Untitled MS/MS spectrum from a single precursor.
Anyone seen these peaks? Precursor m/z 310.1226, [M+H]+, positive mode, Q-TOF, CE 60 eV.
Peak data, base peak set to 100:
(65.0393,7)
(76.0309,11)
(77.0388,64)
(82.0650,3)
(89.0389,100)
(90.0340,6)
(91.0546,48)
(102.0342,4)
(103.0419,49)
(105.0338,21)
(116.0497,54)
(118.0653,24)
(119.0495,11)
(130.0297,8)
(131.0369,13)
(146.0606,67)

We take [M+H]+, so the intact neutral weighs 310.1226 - 1.0073 = 309.1153 Da.
Accurate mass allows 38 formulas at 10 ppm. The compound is C14H19N3O3S (+2.0 ppm, 7 rings plus double bonds).
Given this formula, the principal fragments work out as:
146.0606 C9H8NO+, loss of C5H12N2O2S
116.0497 C8H6N+, loss of C6H14N2O3S
103.0419 C7H5N+, loss of C7H15N2O3S
89.0389 C7H5+, loss of C7H15N3O3S
77.0388 C6H5+, loss of C8H15N3O3S; phenyl
Annotated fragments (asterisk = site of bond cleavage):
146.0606 *Cc1ccc(C#N)c(OC)c1
116.0497 *Cc1ccc(C#N)c(*)c1
103.0419 *c1ccc(C#N)c(*)c1
Identified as 1-[(4-cyano-3-methoxyphenyl)methyl]piperidine-3-sulfonamide (C14H19N3O3S); SMILES: COc1cc(CN2CCCC(S(N)(=O)=O)C2)ccc1C#N
Chiral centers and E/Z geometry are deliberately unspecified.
